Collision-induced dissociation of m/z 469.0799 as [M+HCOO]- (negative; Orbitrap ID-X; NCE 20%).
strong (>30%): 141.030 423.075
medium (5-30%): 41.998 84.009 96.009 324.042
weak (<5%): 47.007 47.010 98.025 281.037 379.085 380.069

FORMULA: C18H15F3N4O3S
DIAGNOSTIC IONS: 41.998 = cyanate
SMILES: FC(F)(F)c1cccc(-n2nc(C)c3cc(C(=O)NCC4CNC(=O)O4)sc32)c1
